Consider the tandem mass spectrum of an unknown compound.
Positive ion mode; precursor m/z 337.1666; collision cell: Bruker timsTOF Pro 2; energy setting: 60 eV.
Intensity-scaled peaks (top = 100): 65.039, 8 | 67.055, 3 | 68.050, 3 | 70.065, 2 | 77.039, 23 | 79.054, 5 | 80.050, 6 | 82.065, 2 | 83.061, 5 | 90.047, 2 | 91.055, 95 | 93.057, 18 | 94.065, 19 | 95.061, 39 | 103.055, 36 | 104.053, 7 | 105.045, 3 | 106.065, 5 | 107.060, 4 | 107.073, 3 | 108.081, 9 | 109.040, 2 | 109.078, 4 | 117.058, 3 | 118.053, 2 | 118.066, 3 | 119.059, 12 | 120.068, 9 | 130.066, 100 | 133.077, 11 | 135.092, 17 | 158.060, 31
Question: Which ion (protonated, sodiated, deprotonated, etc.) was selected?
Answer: [M+H]+
Question: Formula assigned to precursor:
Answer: C19H21N4O2+
Question: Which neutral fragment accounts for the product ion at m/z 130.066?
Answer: C10H13N3O2
Question: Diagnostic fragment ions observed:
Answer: 77.039 = phenyl
Question: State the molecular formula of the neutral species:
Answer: C19H20N4O2
Question: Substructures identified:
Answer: amide, benzene ring, pyrrolidine, pyrazole
Question: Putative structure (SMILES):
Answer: Cc1ccc(-c2cc(C(=O)N3CCCC3c3cnn(C)c3)on2)cc1
Question: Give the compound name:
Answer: 5-[2-(1-methyl-1H-pyrazol-4-yl)pyrrolidine-1-carbonyl]-3-(4-methylphenyl)-1,2-oxazole
